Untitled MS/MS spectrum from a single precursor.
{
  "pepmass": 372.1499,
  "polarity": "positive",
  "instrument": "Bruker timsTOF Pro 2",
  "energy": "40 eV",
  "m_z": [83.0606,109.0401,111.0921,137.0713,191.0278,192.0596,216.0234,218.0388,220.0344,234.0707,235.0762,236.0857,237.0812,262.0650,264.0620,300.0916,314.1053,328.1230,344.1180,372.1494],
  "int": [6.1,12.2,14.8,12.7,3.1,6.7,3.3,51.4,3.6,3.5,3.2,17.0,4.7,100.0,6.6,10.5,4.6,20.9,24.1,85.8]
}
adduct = [M+H]+
precursor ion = C18H22N5O2S+
fragments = 344.1180 C16H18N5O2S+, 328.1230 C16H18N5OS+, 262.0650 C12H12N3O2S+, 236.0857 C11H14N3OS+, 218.0388 C10H8N3OS+, 137.0713 C7H9N2O+, 111.0921 C6H11N2+, 109.0401 C5H5N2O+
formula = C18H21N5O2S
rdbe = 11
smiles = CCn1nc(C)cc1C(=O)Nc1ccc2nc(N3CCOCC3)sc2c1
